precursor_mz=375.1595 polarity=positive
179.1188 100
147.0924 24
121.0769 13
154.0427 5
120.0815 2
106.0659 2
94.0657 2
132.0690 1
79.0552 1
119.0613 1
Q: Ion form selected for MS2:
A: [M+H]+
Q: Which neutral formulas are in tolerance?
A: C19H23ClN4O2 (+3.4 ppm), C19H28F2OS2 (-7.3 ppm), C20H26N2OS2 (+9.5 ppm); 100 CHNOPSFCl formulas within 10 ppm
Q: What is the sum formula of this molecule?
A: C19H23ClN4O2
Q: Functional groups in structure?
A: methoxy, urea, benzene ring, pyrazole, aryl chloride
Q: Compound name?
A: 4-chloro-N-[2-(2-methoxyethyl)-4,5,6,7-tetrahydro-2H-indazol-7-yl]-2,3-dihydro-1H-isoindole-2-carboxamide
Q: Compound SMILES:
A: COCCn1cc2c(n1)C(NC(=O)N1Cc3cccc(Cl)c3C1)CCC2
Q: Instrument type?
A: Bruker timsTOF Pro 2
Q: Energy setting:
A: 40 eV
